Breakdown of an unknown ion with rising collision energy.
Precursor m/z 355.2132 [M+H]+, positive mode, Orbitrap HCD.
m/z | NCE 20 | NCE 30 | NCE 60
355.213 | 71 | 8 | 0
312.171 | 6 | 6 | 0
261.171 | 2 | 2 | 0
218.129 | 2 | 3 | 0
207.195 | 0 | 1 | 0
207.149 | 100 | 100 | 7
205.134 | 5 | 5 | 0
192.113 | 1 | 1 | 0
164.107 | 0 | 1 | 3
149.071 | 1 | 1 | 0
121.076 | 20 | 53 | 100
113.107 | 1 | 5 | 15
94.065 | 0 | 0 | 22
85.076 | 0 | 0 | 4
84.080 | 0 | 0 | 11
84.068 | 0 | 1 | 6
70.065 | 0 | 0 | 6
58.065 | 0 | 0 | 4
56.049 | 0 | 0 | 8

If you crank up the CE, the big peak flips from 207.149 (C12H19N2O+) to 121.076 (C7H9N2+).
FRAGMENTS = 207.149 C12H19N2O+; 121.076 C7H9N2+; 113.107 C6H13N2+; 94.065 C6H8N+; 84.080 C5H10N+
FORMULA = C20H26N4O2
SMILES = O=C(C1CCc2[nH]ncc2C1)N1CCN(CCOc2ccccc2)CC1
